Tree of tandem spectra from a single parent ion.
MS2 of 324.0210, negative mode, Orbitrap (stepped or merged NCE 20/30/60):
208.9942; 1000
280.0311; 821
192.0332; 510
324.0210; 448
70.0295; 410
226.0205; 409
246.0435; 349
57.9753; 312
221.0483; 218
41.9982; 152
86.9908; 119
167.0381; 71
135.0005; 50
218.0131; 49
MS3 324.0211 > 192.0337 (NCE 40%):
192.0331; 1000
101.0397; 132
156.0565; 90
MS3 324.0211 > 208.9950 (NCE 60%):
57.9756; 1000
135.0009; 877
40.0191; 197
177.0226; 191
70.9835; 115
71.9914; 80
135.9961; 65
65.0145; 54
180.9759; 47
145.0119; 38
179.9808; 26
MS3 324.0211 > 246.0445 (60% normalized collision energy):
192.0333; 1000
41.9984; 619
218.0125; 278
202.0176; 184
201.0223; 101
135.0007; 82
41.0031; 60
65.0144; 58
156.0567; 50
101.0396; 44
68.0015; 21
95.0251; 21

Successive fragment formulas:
C13H11ClN3O3S- -(C4H4O3S)-> C9H7ClN3-
C13H11ClN3O3S- -(C4H5NO3)-> C9H6ClN2S-
C13H11ClN3O3S- -(CH2O2S)-> C12H9ClN3O-
Ion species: [M-H]-
What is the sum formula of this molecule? C13H12ClN3O3S
Connectivity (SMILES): CC(=NNC1=NC(=O)C(CC(=O)O)S1)c1ccc(Cl)cc1
